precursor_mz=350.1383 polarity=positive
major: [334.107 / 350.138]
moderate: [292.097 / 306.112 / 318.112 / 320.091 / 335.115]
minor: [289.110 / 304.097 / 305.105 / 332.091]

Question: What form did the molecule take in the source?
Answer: [M]+
Question: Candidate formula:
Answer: C21H20NO4+
Question: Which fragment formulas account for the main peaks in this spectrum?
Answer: 335.115 C20H17NO4+, 334.107 C20H16NO4+, 306.112 C19H16NO3+
Question: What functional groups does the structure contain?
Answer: methoxy; benzene ring; pyridine
Question: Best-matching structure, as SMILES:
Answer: COc1ccc2c(C)c3[n+](cc2c1OC)CCc1cc2c(cc1-3)OCO2
Question: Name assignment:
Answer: 13-Methylberberine
Question: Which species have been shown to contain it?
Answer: Corydalis solida
Question: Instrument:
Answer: Orbitrap ID-X
Question: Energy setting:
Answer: merged NCE 20/45/60
